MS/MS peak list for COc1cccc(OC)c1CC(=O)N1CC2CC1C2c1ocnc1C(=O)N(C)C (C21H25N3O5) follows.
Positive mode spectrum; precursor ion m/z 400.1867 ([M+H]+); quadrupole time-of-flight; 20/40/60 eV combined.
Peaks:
small (0-5%): 93.0703 [C7H9+] 92.0518 [C6H6N+] 149.0715 [C8H9N2O+] 355.1295 [C19H19N2O5+]
medium (5-30%): 177.0693 179.0826 [C9H11N2O2+] 91.0546 [C7H7+] 110.0241 [C5H4NO2+] 155.0823 [C7H11N2O2+] 165.1030 [C9H13N2O+] 134.0243 [C7H4NO2+]
large (30-100%): 222.1251 [C11H16N3O2+] 400.1873 [C21H26N3O5+] 151.0762 [C9H11O2+]
CCS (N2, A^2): 186.8
